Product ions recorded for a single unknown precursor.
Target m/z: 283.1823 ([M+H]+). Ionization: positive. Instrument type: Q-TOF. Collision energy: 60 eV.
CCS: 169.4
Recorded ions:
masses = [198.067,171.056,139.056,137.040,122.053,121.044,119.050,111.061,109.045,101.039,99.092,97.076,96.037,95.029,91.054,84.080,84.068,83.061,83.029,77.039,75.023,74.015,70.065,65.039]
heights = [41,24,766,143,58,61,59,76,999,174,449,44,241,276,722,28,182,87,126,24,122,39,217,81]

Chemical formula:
C15H23FN2O2
Structure, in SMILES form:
OC(C)CN1CCN(Cc2cc(CO)ccc2F)CC1
